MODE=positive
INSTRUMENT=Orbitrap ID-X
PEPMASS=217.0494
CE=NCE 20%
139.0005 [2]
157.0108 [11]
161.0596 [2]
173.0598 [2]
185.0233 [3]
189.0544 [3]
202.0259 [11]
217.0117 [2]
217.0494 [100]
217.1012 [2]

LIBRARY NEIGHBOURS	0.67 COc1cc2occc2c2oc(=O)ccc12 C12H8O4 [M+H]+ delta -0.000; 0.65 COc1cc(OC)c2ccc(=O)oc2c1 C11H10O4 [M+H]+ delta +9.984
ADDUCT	[M+H]+
FORMULA	C12H8O4
FRAGMENTS	202.0259 C11H6O4+
SMILES	COc1c2occc2cc2ccc(=O)oc12
NAME	methoxsalen
REPORTED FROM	Ruta graveolens, Pastinaca sativa, Apium graveolens, Ammi majus, among others
